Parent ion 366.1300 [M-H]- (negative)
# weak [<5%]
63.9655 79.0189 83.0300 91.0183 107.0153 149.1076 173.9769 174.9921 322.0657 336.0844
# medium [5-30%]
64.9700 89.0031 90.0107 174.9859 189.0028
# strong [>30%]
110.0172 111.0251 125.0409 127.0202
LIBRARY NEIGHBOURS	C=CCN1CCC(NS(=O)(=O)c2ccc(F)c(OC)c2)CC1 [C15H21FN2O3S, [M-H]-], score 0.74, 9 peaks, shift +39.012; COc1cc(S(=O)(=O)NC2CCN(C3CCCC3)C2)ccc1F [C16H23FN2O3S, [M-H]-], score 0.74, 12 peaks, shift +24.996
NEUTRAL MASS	367.1366
FORMULA	C17H22FN3O3S
PRECURSOR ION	C17H21FN3O3S-
SMILES	CCN(CC)c1ccc(CNS(=O)(=O)c2ccc(F)c(OC)c2)cn1
INSTRUMENT	Bruker timsTOF Pro 2
COLLISION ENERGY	60 eV
CCS	189.4
